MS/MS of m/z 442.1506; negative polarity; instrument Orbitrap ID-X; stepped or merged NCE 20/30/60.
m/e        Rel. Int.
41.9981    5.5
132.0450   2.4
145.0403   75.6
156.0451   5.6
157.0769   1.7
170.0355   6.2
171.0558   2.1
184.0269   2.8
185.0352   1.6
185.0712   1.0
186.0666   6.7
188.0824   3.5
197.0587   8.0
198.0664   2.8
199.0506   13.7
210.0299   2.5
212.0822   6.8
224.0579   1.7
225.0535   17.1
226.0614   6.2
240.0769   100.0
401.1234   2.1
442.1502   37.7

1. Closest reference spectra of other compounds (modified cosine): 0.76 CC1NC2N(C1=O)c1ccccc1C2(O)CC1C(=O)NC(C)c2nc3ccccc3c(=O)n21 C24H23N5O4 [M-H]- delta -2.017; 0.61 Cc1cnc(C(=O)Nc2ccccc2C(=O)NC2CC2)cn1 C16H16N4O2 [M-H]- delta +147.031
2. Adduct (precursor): [M-H]-
3. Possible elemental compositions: C17H26FN7O2S2 (+1.2 ppm), C14H30ClF4N5S2 (+2.6 ppm), C24H21N5O4 (-3.3 ppm), C10H29ClF2N9O2PS (+4.4 ppm); 101 CHNOPSFCl formulas within 5 ppm
4. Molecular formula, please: C24H21N5O4
5. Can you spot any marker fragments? 41.9981 = cyanate
6. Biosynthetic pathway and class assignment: Alkaloids / Anthranilic acid alkaloids
7. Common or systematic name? BRD-K35234321-001-01-9
8. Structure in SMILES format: CC1C(=O)N2c3ccccc3C3(O)CC4C(=O)NC(C)(c5nc6ccccc6c(=O)n54)N1C23
